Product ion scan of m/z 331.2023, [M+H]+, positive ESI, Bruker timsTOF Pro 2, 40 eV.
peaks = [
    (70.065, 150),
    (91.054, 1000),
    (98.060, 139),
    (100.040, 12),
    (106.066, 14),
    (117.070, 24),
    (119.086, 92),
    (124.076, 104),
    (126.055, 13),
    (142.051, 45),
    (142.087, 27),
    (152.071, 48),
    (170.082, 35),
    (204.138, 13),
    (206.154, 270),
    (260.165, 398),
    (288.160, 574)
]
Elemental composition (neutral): C19H26N2O3. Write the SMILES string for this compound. CN1CC(C(=O)N2CCC(OCCCc3ccccc3)C2)CC1=O.
